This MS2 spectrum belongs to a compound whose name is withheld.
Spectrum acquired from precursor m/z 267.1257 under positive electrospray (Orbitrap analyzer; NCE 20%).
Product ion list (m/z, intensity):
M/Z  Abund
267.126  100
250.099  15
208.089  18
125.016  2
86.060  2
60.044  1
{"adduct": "[M+H]+", "formula": "C14H19ClN2O", "groups": "amide; secondary amine; benzene ring; piperidine; aryl chloride", "smiles": "CC(=O)NC1CCNC(Cc2ccc(Cl)cc2)C1"}
